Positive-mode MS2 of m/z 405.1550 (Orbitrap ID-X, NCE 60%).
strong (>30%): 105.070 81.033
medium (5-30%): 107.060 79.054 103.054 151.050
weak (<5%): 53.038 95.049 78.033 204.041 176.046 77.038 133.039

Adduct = [M+H]+
Fragments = 105.070 C8H9+, 103.054 C8H7+, 81.033 C5H5O+, 79.054 C6H7+, 53.038 C4H5+
Formula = C22H20N4O4
Smiles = O=C(Cn1c(=O)n(CCc2ccccc2)c(=O)c2ncccc21)NCc1ccco1
